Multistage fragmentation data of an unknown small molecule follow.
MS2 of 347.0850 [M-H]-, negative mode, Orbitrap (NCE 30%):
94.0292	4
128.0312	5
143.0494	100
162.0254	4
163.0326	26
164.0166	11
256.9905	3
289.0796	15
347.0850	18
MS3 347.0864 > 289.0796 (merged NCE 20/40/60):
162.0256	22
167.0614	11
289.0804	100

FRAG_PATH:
C20H15N2O2S- -(C2H2O2)-> C18H13N2S-
FORMULA: C20H16N2O2S
SMILES: Cc1ccc2nc(NC(=O)COc3cccc4ccccc34)sc2c1
NAME: N-(6-methyl-1,3-benzothiazol-2-yl)-2-(1-naphthyloxy)acetamide
